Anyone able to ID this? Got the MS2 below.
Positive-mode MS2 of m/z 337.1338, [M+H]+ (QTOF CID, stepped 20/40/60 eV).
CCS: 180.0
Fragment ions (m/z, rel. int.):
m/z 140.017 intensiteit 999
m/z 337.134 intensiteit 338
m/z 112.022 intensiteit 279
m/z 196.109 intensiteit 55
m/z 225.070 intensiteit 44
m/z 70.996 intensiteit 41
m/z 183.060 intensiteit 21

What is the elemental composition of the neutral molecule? C15H20N4O3S
Proposed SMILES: Cc1nc(C)c(C(=O)N2CCOC(c3nnc(C(C)C)o3)C2)s1
What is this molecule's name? 4-(2,4-dimethyl-1,3-thiazole-5-carbonyl)-2-[5-(propan-2-yl)-1,3,4-oxadiazol-2-yl]morpholine
